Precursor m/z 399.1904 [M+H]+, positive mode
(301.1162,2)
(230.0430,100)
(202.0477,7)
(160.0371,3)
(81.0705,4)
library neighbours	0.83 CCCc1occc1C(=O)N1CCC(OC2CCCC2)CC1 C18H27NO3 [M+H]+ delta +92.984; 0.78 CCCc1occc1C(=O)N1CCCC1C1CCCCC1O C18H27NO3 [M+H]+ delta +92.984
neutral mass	398.1817
formula	C20H25F3N2O3
fragments	230.0430 C10H7F3NO2+, 202.0477 C9H7F3NO+, 160.0371 C7H5F3N+, 81.0705 C6H9+
groups	amide, benzene ring, morpholine, trifluoromethyl
smiles	CC(=O)Nc1cc(C(=O)N2CC(C)(C)OC3(CCCC3)C2)cc(C(F)(F)F)c1
instrument	Bruker timsTOF Pro 2
collision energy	40 eV
ccs	195.3
